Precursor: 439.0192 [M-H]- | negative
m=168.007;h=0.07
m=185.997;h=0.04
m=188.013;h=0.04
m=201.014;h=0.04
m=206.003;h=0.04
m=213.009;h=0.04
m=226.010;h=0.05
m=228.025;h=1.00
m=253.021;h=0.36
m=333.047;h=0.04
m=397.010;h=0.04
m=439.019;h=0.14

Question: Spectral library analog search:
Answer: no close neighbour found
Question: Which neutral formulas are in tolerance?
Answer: C16H10F6N2O4S (-0.2 ppm), C14H7F3N8O4S (+0.4 ppm), C14H14ClFN2O11 (-1.2 ppm), C15H8F4N8S2 (+3.5 ppm), C11H15Cl2FN10S2 (-4.3 ppm); 198 CHNOPSFCl formulas within 5 ppm
Question: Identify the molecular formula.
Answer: C16H10F6N2O4S
Question: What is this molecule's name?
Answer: N-[3,5-bis(trifluoromethyl)phenyl]-3-oxo-3,4-dihydro-2H-1,4-benzoxazine-6-sulfonamide
Question: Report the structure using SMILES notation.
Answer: FC(F)(F)c1cc(NS(=O)(=O)c2ccc3c(c2)NC(=O)CO3)cc(C(F)(F)F)c1
Question: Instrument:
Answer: Orbitrap ID-X, MSn scans merged into one pseudo-MS2
Question: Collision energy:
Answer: merged NCE 20/40/60
